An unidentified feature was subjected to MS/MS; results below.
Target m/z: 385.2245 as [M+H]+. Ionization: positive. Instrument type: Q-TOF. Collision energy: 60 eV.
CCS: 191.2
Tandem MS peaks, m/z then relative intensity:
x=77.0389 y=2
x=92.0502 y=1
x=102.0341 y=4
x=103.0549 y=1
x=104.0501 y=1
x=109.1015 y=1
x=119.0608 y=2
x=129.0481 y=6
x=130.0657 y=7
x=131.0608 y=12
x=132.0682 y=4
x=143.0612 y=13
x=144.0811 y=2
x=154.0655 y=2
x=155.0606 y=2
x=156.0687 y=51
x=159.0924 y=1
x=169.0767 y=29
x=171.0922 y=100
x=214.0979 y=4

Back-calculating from [M+H]+, 385.2245 - 1.0073 yields a neutral mass of 384.2172 Da.
Filtering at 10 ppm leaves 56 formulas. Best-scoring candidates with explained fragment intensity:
C21H28N4O3 +2.8 ppm, 95%
C19H25FN8 -3.6 ppm, 95%
C21H28F4N2 -4.3 ppm, 80%
C15H29N8O2P +5.5 ppm, 81%
C16H26F2N8O -6.6 ppm, 83%
Fragments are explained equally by C21H28N4O3 and C19H25FN8; identified formula C21H28N4O3 (+2.8 ppm, RDBE 10).
My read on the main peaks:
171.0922 C11H11N2+, loss of C10H18N2O3
169.0767 C11H9N2+, loss of C10H20N2O3
156.0687 C10H8N2+, loss of C11H21N2O3
143.0612 C9H7N2+, loss of C12H22N2O3
131.0608 C8H7N2+, loss of C13H22N2O3
Parts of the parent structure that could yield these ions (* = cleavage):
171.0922 *Cc1nc2ccccc2n1C1CC1
169.0767 *Cc1nc2ccccc2n1C1CC1
156.0687 *c1nc2ccccc2n1C1CC1
131.0608 *Cc1nc2ccccc2n1*
Verdict: CC(NC(=O)NCc1nc2ccccc2n1C1CC1)C1CC(C(=O)O)C1(C)C (formula C21H28N4O3).
